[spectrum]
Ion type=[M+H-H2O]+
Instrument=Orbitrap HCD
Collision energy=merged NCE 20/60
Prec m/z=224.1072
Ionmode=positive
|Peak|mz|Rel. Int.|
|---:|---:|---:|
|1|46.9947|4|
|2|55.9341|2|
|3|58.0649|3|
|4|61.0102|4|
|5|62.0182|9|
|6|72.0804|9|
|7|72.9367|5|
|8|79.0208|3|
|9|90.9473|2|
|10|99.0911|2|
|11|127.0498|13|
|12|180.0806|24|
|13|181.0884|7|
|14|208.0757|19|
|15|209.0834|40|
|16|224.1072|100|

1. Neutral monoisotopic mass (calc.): 241.1103
2. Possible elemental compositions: C15H15NO2 (+0.9 ppm), C8H15N7S (-2.0 ppm), C10H18F3NS (-3.0 ppm), C7H19N3O4S (+3.6 ppm), C12H16FNO3 (-3.9 ppm); 9 CHNOPSFCl formulas within 5 ppm
3. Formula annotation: C15H15NO2
4. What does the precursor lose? CH3 (a methyl radical) to 209.0834
5. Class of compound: Benzoic acids and derivatives
6. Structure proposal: Cc1cccc(Nc2ccccc2C(=O)O)c1C
7. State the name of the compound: mefenamic acid
